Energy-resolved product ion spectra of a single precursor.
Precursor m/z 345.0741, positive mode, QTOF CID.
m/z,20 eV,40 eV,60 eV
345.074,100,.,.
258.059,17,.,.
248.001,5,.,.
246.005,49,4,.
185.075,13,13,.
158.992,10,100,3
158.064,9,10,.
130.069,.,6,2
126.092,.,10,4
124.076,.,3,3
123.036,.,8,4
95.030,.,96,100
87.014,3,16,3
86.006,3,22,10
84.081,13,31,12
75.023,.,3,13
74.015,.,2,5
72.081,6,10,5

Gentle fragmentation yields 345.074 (C14H18FN2O3S2+) as the main ion, while stronger fragmentation makes 95.030 (C6H4F+) the main ion.
Question: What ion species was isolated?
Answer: [M+H]+
Question: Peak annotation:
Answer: 246.005 C9H9FNO2S2+; 185.075 C8H13N2OS+; 158.992 C6H4FO2S+; 95.030 C6H4F+; 87.014 C3H5NS+; 86.006 C3H4NS+; 84.081 C5H10N+; 75.023 C6H3+
Question: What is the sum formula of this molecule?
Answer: C14H17FN2O3S2
Question: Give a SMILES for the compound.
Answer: O=C(C1CSCN1S(=O)(=O)c1ccc(F)cc1)N1CCCC1
